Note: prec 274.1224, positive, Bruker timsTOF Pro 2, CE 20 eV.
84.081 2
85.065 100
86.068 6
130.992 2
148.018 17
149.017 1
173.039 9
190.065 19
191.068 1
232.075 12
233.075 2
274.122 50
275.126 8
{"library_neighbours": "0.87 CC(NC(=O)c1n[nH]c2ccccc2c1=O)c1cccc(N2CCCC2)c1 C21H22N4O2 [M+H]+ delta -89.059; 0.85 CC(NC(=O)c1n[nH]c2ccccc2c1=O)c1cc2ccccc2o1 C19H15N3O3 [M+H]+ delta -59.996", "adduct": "[M+H]+", "formula": "C11H19N3O3S", "fragments": "232.075 C8H14N3O3S+, 190.065 C6H12N3O2S+, 173.039 C6H9N2O2S+, 85.065 C5H9O+", "smiles": "CC(C)n1cc(S(=O)(=O)NC2(C)CCOC2)cn1", "name": "N-(3-methyloxolan-3-yl)-1-(propan-2-yl)-1H-pyrazole-4-sulfonamide"}
